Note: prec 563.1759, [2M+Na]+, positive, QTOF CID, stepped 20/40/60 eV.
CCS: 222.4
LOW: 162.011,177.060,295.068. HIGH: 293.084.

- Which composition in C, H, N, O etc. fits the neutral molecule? C14H14N4S
- Which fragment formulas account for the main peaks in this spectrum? 293.084 C14H14N4NaS+
- Propose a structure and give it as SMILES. C=CCn1c(C)nnc1SCc1cccc(C#N)c1
